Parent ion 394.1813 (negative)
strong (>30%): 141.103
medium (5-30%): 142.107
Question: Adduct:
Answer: [M+HCOO]-
Question: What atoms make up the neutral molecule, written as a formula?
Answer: C18H27N3O2S
Question: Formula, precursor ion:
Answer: C19H28N3O4S-
Question: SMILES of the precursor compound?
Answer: s1cccc1C1(CNC(=O)N2CCCC(CC(N)=O)C2)CCCC1
Question: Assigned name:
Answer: 3-(carbamoylmethyl)-N-{[1-(thiophen-2-yl)cyclopentyl]methyl}piperidine-1-carboxamide
Question: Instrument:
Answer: Bruker timsTOF Pro 2
Question: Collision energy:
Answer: 40 eV
Question: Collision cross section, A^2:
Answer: 203.3
